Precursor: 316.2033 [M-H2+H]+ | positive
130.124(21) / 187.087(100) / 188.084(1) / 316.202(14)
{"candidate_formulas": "C11H27N9S (+2.1 ppm), C18H27N3O2 (+4.2 ppm), C15H28F5N (-7.9 ppm); 13 CHNOPSFCl formulas within 10 ppm", "formula": "C18H27N3O2", "precursor_ion": "C18H26N3O2+", "fragments": "187.087 C11H11N2O+; 130.124 C7H16NO+", "smiles": "COC1(C)CCN(C(=O)NCC2Cc3ccccc3CN2)CC1", "instrument": "Bruker timsTOF Pro 2", "collision_energy": "20 eV"}
